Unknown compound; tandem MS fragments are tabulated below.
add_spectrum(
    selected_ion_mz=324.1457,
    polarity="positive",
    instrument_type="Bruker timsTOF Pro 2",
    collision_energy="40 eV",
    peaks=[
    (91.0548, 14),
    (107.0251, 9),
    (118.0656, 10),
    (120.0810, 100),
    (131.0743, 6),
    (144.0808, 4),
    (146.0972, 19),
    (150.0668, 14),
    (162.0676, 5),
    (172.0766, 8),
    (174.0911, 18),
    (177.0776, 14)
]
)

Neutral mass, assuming [M+H]+: 324.1457 - 1.0073 = 323.1384 Da.
Mass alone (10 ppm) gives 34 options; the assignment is C17H17N5O2, error +0.6 ppm, RDBE 12.
Working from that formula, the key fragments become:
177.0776 C8H9N4O+, loss of C9H9NO
174.0911 C11H12NO+, loss of C6H6N4O
172.0766 C11H10NO+, loss of C6H8N4O
146.0972 C10H12N+, loss of C7H6N4O2
120.0810 C8H10N+, loss of C9H8N4O2
118.0656 C8H8N+, loss of C9H10N4O2
91.0548 C7H7+, loss of C10H11N5O2
Possible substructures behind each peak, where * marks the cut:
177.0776 *CC(*)Nc1ncnc2onc(C)c12
174.0911 *C1CCN(c2ccc(C)cc2)C1=O
172.0766 *C1CCN(c2ccc(C)cc2)C1=O
120.0810 *CN(*)c1ccc(C)cc1
All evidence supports C17H17N5O2 with the connectivity n1cnc2onc(C)c2c1NC1CCN(c2ccc(C)cc2)C1=O.
